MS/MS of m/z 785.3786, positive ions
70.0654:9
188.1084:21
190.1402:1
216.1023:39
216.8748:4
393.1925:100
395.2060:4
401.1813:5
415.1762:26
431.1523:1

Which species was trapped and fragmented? [2M+H]+
Monoisotopic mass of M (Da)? 392.1848
What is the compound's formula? C22H24N4O3
Peak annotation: 393.1925 C22H25N4O3+, 216.1023 C13H14NO2+, 188.1084 C12H14NO+, 70.0654 C4H8N+
Compound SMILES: O=C(Nc1cccc(N2CCNC2=O)c1)C1CCCN1C(=O)Cc1ccccc1
Which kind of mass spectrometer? Bruker timsTOF Pro 2
Energy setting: stepped 20/40/60 eV
Collision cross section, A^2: 258.5
